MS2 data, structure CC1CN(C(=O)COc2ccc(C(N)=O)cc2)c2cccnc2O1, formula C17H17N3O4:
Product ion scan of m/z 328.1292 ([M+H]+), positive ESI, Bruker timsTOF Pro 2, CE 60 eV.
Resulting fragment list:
mz,intensity,formula
75.0240,42,C6H3+
77.0397,26,C6H5+
79.0553,11,C6H7+
80.0505,16,C5H6N+
81.0460,11,C4H5N2+
92.0502,14,C6H6N+
93.0453,60,C5H5N2+
94.0293,19,C5H4NO+
95.0372,100,C5H5NO+
103.0186,92,C7H3O+
103.0297,17,C6H3N2+
108.0455,22,C6H6NO+
110.0481,26,C5H6N2O+
118.0658,14,C8H8N+
120.0451,18,C7H6NO+
121.0405,61,C6H5N2O+
133.0768,12,C8H9N2+
145.0766,12,C9H9N2+
147.0562,27,C8H7N2O+
163.0872,12,C9H11N2O+
